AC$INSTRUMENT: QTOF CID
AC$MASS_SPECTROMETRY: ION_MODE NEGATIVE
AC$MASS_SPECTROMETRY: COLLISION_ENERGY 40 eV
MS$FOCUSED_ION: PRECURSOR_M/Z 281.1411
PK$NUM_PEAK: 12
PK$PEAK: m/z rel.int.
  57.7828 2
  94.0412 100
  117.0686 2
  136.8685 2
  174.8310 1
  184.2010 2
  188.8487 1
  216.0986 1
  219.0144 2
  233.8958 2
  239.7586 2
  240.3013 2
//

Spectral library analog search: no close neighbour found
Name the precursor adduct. [M-H]-
Q: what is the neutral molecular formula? C16H18N4O
Inferred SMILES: c1ccccc1C1(NC(=O)Nc2ccnnc2)CC1(C)C
